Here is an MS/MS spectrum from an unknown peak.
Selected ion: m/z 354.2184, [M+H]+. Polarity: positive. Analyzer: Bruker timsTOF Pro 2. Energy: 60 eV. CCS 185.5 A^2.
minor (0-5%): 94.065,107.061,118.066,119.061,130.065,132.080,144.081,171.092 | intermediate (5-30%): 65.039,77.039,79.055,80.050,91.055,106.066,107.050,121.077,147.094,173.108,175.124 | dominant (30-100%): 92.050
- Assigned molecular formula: C21H27N3O2
- Structure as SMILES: CCOC(C(=O)NC1CCN(Cc2ccncc2)CC1)c1ccccc1
- Name: 2-ethoxy-2-phenyl-N-{1-[(pyridin-4-yl)methyl]piperidin-4-yl}acetamide
